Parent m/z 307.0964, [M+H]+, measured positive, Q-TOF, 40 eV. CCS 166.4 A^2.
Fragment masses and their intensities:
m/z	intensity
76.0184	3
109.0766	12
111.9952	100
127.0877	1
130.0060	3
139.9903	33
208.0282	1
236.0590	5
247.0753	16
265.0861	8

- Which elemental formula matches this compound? C14H15ClN4O2
- Name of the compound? 5-chloro-2-[3-(5-methyl-1,2,4-oxadiazol-3-yl)piperidine-1-carbonyl]pyridine
- What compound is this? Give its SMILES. C(=O)(c1ccc(Cl)cn1)N1CCCC(c2noc(C)n2)C1
